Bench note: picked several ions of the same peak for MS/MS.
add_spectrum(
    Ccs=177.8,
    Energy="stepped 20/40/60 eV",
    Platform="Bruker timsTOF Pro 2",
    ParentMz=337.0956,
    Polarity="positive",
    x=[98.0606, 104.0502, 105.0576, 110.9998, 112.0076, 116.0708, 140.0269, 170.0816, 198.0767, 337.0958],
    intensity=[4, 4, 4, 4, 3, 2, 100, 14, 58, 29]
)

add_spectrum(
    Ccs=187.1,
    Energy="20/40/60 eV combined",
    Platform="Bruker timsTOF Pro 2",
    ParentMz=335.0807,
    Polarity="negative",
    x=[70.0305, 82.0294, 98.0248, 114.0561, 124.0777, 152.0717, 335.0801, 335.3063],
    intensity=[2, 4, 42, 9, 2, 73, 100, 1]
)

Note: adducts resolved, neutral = 336.0883 from 337.0956 as [M+H]+, 336.0880 from 335.0807 as [M-H]-.
Q: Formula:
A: C16H17ClN2O4
Q: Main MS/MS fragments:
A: from the [M-H]- precursor, 152.0717 C8H10NO2-; 114.0561 C5H8NO2-; 98.0248 C4H4NO2-; 82.0294 C4H4NO-
Q: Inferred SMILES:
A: O=C(O)C1CCN(C(=O)C2CC(=O)N(c3ccc(Cl)cc3)C2)C1
